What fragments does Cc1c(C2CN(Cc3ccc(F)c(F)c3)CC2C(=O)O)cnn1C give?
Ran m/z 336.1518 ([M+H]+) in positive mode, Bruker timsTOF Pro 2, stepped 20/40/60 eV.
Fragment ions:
+ up to 5% | 107.030 [C7H4F+] 135.092 [C8H11N2+]
++ 5 to 30% | 101.020 109.077 156.062 [C8H8F2N+] 181.098 [C9H13N2O2+] 307.126 [C16H17F2N2O2+] 318.142 [C17H18F2N3O+]
+++ over 30% | 127.036 [C7H5F2+] 336.152 [C17H20F2N3O2+]
CCS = 179.0
